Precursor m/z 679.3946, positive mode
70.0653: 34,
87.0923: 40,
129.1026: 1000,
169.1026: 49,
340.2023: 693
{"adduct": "[2M+H]+", "formula": "C20H25N3O2", "smiles": "CC(=O)N1CCC(NC(=O)NC(C)Cc2ccc3ccccc3c2)C1", "instrument": "Bruker timsTOF Pro 2", "collision_energy": "stepped 20/40/60 eV", "ccs": "248.2"}
